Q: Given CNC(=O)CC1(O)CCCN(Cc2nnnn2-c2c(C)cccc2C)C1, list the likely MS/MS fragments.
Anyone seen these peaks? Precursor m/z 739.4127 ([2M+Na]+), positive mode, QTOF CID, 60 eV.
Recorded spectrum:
- large [> 30 %]: 207.111 [C9H16N2NaO2+]	185.129 [C9H17N2O2+]	381.201 [C18H26N6NaO2+]
- medium [5–30 %]: 189.101 [C9H14N2NaO+]	176.069 [C8H11NNaO2+]	150.054 [C8H8NO2+]	122.058 [C5H9NNaO+]	167.117 [C9H15N2O+]
CCS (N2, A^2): 270.7
